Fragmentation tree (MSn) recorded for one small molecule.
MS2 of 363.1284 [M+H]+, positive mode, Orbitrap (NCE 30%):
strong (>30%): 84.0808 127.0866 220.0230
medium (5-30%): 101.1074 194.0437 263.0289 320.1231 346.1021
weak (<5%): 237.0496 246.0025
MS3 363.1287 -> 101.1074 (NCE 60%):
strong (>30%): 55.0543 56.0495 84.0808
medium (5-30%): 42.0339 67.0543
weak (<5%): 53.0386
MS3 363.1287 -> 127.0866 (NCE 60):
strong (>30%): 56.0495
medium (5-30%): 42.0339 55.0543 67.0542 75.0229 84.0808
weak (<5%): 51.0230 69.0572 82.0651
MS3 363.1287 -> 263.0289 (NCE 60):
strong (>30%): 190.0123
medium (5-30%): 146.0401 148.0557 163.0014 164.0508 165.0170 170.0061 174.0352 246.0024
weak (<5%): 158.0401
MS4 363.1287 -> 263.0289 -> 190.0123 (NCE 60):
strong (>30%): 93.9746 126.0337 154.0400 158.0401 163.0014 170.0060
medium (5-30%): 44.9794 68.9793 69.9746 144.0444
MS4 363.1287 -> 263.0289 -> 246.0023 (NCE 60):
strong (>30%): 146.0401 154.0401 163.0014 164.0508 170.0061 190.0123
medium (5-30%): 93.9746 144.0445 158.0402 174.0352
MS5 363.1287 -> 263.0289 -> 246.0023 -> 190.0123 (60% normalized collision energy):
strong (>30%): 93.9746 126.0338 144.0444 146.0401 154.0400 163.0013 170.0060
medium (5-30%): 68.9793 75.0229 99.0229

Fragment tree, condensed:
C17H20FN4O2S+ -(C12H7FN2O2S)-> C5H13N2+
C17H20FN4O2S+ -(C11H9FN2OS)-> C6H11N2O+
C17H20FN4O2S+ -(C5H12N2)-> C12H8FN2O2S+ -(C2H3NO2)-> C10H5FNS+
C17H20FN4O2S+ -(C5H12N2)-> C12H8FN2O2S+ -(H3N)-> C12H5FNO2S+ -(C2O2)-> C10H5FNS+
{"formula": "C17H19FN4O2S", "smiles": "NC(=O)Nc1cc(-c2cccc(F)c2)sc1C(=O)NC1CCCNC1"}
